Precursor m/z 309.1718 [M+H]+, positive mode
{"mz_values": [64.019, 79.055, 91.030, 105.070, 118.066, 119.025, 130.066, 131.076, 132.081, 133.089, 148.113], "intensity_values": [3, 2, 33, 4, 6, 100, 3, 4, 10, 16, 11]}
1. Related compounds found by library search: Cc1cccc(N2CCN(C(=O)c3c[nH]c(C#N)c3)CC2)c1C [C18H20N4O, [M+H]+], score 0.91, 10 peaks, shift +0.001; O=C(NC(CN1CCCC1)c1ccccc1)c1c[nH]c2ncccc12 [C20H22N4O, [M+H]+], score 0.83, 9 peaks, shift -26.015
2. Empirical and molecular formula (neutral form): C18H20N4O
3. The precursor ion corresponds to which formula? C18H21N4O+
4. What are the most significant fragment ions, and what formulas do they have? 133.089 C9H11N+, 119.025 C6H3N2O+, 91.030 C5H3N2+
5. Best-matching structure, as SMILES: Cc1ccc(C)c(N2CCN(C(=O)c3c[nH]c(C#N)c3)CC2)c1
6. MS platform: Bruker timsTOF Pro 2
7. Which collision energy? 60 eV
8. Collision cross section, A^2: 184.2
